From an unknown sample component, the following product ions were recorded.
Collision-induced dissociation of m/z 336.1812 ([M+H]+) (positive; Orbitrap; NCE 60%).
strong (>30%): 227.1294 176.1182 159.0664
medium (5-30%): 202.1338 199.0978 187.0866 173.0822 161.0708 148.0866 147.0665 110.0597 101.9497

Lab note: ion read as [M+H]+, so M = 336.1812 - 1.0073 = 335.1739 Da.
Entry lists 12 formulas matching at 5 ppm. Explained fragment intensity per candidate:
C14H21F4N5 +1.8 ppm, 33%
C19H21N5O -2.0 ppm, 97%
C11H23ClFN9 -2.9 ppm, 25%
C13H26ClF4N3 -3.6 ppm, 31%
The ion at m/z 187.0866 discriminates the candidates: C19H21N5O gives C11H11N2O+, while C14H21F4N5 offers no subformula.
The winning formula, C19H21N5O, shows a -2.0 ppm deviation and RDBE 12.
Key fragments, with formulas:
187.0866 C11H11N2O+, loss of C8H11N3
176.1182 C10H14N3+, loss of C9H8N2O
161.0708 C9H9N2O+, loss of C10H13N3
159.0664 C8H7N4+, loss of C11H15NO
148.0866 C8H10N3+, loss of C11H12N2O
Structural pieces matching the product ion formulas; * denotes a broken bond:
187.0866 *CCN(CC*)c1nc2ccccc2o1
148.0866 *N(*)c1ncnc2c1CCCC2
Solution: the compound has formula C19H21N5O and SMILES c1ccc2oc(N3CCN(c4ncnc5c4CCCC5)CC3)nc2c1.
